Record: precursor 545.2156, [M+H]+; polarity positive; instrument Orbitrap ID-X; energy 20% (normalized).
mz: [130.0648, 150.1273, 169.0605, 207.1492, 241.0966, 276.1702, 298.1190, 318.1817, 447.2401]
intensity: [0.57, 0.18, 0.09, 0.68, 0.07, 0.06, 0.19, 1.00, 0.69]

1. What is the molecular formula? C26H33N4O7P
2. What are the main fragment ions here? 447.2401 C26H31N4O3+; 318.1817 C17H24N3O3+; 298.1190 C16H16N3O3+; 276.1702 C15H22N3O2+; 241.0966 C14H13N2O2+; 207.1492 C12H19N2O+; 150.1273 C10H16N+; 130.0648 C9H8N+
3. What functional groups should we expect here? amide; phosphate; benzene ring; indole
4. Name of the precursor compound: BRCA1-IN-2
5. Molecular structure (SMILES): O=C(CNC(=O)C(COP(=O)(O)O)NC(=O)CCc1c[nH]c2ccccc12)NCCCCc1ccccc1
